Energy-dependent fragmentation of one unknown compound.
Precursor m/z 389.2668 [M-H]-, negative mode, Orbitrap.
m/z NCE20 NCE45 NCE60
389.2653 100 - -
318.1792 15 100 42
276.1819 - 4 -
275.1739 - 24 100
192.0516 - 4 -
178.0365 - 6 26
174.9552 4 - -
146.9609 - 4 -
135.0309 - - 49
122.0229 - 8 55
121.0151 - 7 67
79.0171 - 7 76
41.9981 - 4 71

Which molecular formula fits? C20H34N6O2. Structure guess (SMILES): CCCC(C)Oc1nc(N)c2[nH]c(=O)n(CCCCCN3CCCCC3)c2n1.
